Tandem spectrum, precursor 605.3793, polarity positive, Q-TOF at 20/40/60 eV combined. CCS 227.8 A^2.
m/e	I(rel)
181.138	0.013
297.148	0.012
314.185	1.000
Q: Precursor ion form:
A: [2M+Na]+
Q: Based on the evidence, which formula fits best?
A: C16H25N3O2
Q: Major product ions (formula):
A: 314.185 C16H25N3NaO2+
